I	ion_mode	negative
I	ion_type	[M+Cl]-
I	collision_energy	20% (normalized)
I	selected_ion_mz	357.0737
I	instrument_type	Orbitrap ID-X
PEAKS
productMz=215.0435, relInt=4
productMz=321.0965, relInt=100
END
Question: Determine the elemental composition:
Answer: C15H13F3N4O
Question: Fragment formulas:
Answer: 321.0965 C15H12F3N4O-, 215.0435 C9H6F3N2O-
Question: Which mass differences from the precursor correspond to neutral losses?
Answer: ClH (hydrogen chloride) to 321.0965
Question: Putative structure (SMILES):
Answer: O=C(NC1CN(c2ccccn2)C1)c1ccc(C(F)(F)F)nc1
